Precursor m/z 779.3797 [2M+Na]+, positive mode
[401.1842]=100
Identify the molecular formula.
C23H26N2O3
Rings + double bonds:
12
Instrument:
Bruker timsTOF Pro 2
Which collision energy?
40 eV
CCS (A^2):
272.8
